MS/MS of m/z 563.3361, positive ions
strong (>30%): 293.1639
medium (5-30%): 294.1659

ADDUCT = [2M+Na]+
FORMULA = C17H22N2O
PRECURSOR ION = C34H44N4NaO2+
INSTRUMENT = Bruker timsTOF Pro 2
COLLISION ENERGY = 40 eV
CCS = 225.4
